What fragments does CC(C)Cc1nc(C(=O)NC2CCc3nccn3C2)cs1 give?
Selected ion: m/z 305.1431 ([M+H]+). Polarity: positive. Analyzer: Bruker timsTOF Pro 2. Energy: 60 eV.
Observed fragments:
strong (>30%): 82.053 106.054 119.061 121.077 164.082 168.049
medium (5-30%): 78.034 80.050 81.045 82.066 83.991 84.975 94.066 95.061 99.014 99.027 100.022 140.053 142.069 150.038
Ion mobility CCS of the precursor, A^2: 177.5
